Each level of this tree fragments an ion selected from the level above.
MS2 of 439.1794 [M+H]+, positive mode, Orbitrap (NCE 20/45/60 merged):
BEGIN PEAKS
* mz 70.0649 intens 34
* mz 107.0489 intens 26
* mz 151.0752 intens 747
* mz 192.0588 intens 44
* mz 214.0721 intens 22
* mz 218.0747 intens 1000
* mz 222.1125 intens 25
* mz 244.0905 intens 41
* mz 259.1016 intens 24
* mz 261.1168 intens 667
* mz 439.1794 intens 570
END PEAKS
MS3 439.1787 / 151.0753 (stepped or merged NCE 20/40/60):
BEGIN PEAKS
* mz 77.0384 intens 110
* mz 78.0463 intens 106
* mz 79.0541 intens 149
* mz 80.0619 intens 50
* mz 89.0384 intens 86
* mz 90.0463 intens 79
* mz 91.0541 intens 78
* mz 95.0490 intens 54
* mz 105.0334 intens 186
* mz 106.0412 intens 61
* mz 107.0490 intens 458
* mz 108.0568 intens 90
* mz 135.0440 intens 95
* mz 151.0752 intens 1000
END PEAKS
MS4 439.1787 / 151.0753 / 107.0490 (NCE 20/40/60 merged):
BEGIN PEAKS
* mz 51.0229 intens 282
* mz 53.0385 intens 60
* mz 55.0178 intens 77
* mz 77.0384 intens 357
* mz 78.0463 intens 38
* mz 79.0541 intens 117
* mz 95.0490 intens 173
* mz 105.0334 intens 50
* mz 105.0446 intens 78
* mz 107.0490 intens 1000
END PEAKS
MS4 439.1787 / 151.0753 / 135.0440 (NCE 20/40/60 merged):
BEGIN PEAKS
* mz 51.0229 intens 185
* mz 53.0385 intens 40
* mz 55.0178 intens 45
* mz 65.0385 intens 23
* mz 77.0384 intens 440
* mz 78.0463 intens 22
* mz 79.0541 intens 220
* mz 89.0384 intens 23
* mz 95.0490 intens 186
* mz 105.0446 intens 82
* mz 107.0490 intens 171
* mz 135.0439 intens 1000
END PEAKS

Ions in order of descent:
C23H27N4O3S+, minus C14H16N4OS gives C9H11O2+, minus C2H4O gives C7H7O+
C23H27N4O3S+, minus C14H16N4OS gives C9H11O2+, minus CH4 gives C8H7O2+
Formula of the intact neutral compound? C23H26N4O3S. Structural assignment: C(=O)(Cc1ccc(OC)c(OC)c1)N1CCN(c2ccc(-c3nc(C)cs3)cn2)CC1. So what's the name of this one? 2-(3,4-DIMETHOXYPHENYL)-1-{4-[5-(4-METHYL-1,3-THIAZOL-2-YL)PYRIDIN-2-YL]PIPERAZIN-1-YL}ETHAN-1-ONE.
